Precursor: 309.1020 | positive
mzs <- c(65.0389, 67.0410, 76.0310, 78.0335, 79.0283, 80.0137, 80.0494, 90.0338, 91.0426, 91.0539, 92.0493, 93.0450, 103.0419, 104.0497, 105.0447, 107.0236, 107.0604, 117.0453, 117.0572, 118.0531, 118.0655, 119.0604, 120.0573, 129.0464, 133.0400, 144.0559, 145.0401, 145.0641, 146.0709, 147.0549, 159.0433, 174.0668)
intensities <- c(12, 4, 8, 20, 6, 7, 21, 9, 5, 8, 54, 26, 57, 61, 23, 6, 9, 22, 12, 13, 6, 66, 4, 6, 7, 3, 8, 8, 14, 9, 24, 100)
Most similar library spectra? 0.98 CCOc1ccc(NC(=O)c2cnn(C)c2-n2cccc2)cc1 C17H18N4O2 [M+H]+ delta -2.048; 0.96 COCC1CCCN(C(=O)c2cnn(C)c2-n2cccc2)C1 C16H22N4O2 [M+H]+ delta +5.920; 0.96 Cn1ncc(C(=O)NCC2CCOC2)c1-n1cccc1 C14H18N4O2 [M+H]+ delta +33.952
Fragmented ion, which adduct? [M+H]+
Give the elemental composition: C13H16N4O3S
Structure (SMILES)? Cn1ncc(C(=O)NC2CCS(=O)(=O)C2)c1-n1cccc1
So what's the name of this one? N-(1,1-dioxo-1lambda6-thiolan-3-yl)-1-methyl-5-(1H-pyrrol-1-yl)-1H-pyrazole-4-carboxamide
MS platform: Bruker timsTOF Pro 2
Energy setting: 60 eV
Collision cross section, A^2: 167.9
